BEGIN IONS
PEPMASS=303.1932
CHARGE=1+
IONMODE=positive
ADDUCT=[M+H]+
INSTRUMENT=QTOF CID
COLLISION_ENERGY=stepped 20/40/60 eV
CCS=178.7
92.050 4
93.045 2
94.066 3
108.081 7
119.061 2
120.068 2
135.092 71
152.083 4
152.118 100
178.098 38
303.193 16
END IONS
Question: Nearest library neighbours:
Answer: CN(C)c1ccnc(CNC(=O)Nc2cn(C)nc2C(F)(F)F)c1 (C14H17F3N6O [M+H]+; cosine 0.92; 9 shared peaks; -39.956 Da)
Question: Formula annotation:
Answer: C15H22N6O
Question: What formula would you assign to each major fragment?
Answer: 178.098 C9H12N3O+; 152.118 C8H14N3+; 152.083 C7H10N3O+; 135.092 C8H11N2+; 92.050 C6H6N+
Question: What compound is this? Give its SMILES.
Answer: CCc1nn(C)cc1NC(=O)NCc1cc(N(C)C)ccn1
Question: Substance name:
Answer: 1-{[4-(dimethylamino)pyridin-2-yl]methyl}-3-(3-ethyl-1-methyl-1H-pyrazol-4-yl)urea
